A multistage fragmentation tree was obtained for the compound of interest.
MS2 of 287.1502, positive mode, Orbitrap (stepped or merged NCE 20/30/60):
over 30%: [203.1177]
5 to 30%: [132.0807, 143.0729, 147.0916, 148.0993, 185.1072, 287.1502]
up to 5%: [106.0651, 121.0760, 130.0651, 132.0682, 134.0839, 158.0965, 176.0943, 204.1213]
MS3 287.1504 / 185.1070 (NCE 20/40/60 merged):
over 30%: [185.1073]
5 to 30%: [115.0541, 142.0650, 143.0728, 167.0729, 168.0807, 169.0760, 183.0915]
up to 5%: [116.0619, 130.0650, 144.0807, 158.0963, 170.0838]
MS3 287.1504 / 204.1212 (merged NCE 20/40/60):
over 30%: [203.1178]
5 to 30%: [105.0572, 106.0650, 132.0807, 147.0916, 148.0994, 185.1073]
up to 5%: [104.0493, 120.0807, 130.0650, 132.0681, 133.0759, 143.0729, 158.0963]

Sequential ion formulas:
C15H19N4O2+, minus C3H6N2O2 gives C12H13N2+
- Precursor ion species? [M+H]+
- Based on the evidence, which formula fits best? C15H18N4O2
- Report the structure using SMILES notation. Cc1noc(C(C)Nc2ccc3c(c2)CCCC(=O)N3)n1
